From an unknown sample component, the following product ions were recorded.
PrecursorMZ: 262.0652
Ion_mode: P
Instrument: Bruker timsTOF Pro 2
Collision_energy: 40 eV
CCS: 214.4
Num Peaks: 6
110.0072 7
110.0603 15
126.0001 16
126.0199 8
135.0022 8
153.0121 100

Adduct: [M+H]+
Formula: C12H11N3O2S
Smiles: Cc1noc(C)c1Cn1cnc2ccsc2c1=O
